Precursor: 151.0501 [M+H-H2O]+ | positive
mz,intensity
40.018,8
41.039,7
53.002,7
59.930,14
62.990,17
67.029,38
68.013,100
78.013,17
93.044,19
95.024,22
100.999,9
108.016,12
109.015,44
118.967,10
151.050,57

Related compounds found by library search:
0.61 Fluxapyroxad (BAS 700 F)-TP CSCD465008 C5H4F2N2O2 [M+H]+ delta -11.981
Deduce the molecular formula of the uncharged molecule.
C7H8N2O3
Which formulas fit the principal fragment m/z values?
95.024 C4H3N2O+; 93.044 C5H5N2+; 67.029 C3H3N2+; 41.039 C3H5+
Exam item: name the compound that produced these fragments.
6,7-dihydro-5H-pyrazolo[5,1-b][1,3]oxazine-2-carboxylic acid
Enter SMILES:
O=C(O)c1cc2n(n1)CCCO2
Instrument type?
Orbitrap ID-X
Energy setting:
stepped or merged NCE 20/45/60
